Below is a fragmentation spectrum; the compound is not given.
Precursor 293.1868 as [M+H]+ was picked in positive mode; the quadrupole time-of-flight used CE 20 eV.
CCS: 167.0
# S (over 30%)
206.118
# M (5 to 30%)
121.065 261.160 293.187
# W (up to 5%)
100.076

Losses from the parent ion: CH4O (methanol) to 261.160; C4H9NO (morpholine) to 206.118
Anyone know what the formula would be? C16H24N2O3
Connectivity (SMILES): CN(CCN1CCOCC1)C(=O)C(OC)c1ccccc1
